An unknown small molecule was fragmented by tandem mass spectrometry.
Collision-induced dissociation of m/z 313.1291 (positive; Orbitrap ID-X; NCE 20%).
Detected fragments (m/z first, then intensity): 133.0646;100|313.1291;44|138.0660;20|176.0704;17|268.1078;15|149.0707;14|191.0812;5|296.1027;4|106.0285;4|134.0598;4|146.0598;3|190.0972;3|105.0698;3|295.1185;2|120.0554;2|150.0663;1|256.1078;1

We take [M+H]+, so the intact neutral weighs 313.1291 - 1.0073 = 312.1218 Da.
Q: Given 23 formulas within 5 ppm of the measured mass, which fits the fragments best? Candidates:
C16H16N4O3 -1.3 ppm, 100%
C10H17N8O2P +2.0 ppm, 89%
C9H13FN10O2 +3.6 ppm, 89%
Fragment-based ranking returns C16H16N4O3; error = -1.3 ppm, RDBE = 11.
Key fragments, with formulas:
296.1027 C16H14N3O3+, loss of ammonia (H3N)
268.1078 C15H14N3O2+, loss of formamide (or NH3 + CO) (CH3NO)
191.0812 C10H11N2O2+, loss of C6H6N2O
176.0704 C10H10NO2+, loss of C6H7N3O
149.0707 C8H9N2O+, loss of C8H8N2O2
146.0598 C9H8NO+, loss of C7H9N3O2
134.0598 C8H8NO+, loss of C8H9N3O2
133.0646 C9H9O+, loss of C7H8N4O2
106.0285 C6H4NO+, loss of C10H13N3O2
Each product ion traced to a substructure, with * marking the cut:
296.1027 *C(=O)COc1ccccc1C(C)=NNC(=O)c1cccnc1
268.1078 *COc1ccccc1C(C)=NNC(=O)c1cccnc1
191.0812 *N=C(C)c1ccccc1OCC(N)=O
176.0704 *N=C(C)c1ccccc1OCC(*)=O
Compound: CC(=NNC(=O)c1cccnc1)c1ccccc1OCC(N)=O; Formula: C16H16N4O3
FYI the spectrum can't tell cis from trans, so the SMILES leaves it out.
